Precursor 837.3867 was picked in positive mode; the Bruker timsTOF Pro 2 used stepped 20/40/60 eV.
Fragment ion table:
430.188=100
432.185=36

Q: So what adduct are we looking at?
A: [2M+Na]+
Q: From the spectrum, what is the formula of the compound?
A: C21H30ClN3O3
Q: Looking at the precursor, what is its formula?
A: C42H60Cl2N6NaO6+
